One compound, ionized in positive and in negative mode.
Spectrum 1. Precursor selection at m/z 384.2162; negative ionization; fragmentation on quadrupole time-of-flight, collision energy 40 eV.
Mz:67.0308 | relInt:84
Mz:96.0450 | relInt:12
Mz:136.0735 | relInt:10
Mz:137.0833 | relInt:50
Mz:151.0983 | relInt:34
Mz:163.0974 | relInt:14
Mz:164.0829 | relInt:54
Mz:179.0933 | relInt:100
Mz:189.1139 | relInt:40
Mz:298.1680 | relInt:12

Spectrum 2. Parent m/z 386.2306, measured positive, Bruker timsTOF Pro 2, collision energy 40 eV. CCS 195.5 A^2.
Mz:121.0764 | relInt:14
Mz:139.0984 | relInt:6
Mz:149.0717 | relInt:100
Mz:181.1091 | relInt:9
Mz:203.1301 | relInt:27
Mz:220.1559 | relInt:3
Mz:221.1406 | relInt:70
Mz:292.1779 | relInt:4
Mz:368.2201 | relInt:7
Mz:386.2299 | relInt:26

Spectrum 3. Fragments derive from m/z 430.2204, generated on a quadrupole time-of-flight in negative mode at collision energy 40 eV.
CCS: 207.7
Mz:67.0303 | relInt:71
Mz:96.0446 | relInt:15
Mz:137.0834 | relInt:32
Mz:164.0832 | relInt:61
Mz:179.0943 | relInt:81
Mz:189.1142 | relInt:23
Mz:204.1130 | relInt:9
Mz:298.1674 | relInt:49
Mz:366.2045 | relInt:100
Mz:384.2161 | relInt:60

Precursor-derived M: 385.2235 from 384.2162 as [M-H]-, 385.2233 from 386.2306 as [M+H]+, 385.2222 from 430.2204 as [M+HCOO]-.
Best-fit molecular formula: C19H27N7O2
What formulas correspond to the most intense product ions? from the [M-H]- precursor, 189.1139 C10H13N4-, 179.0933 C8H11N4O-, 164.0829 C8H10N3O-, 137.0833 C6H9N4-, 67.0308 C3H3N2-
Which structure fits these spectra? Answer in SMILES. CN(C)c1cc(N2CC(O)CC2CNC(=O)C2CC(n3cccn3)C2)ncn1
